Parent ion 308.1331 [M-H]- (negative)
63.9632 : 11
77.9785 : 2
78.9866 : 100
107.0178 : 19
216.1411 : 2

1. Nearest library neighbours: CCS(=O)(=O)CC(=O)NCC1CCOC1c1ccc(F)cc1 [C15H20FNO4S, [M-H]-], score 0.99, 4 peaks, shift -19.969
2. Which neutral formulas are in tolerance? C14H17F2N5O (+0.8 ppm), C16H23NO3S (+1.7 ppm), C10H24N5O2PS (+5.0 ppm), C12H23NO8 (-6.4 ppm); 26 CHNOPSFCl formulas within 10 ppm
3. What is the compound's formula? C16H23NO3S
4. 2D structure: CCS(=O)(=O)CC(=O)NC(c1ccccc1)C1CCCC1
5. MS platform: Bruker timsTOF Pro 2
6. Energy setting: 40 eV
7. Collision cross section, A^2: 175.6
